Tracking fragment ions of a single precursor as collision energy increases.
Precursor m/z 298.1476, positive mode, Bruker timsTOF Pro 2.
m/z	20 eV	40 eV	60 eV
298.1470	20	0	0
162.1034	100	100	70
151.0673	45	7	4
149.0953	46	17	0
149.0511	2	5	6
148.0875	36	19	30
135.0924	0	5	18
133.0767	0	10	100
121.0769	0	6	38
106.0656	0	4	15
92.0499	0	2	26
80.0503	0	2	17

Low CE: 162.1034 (C9H12N3+) most intense. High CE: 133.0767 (C8H9N2+) most intense.
- How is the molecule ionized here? [M+H]+
- Base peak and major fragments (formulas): 162.1034 C9H12N3+; 151.0673 C8H8FN2+; 149.0953 C8H11N3+; 148.0875 C8H10N3+; 135.0924 C8H11N2+; 133.0767 C8H9N2+; 121.0769 C7H9N2+; 106.0656 C7H8N+
- MolecularFormula: C16H16FN5
- Assigned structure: Cc1ncc2c(n1)CN(Cc1nc3c(F)cccc3[nH]1)CC2
